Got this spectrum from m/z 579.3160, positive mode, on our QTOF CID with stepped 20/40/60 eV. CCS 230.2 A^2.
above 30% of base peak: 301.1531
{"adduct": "[2M+Na]+", "neutral_mass": "278.1630", "formula": "C15H22N2O3"}
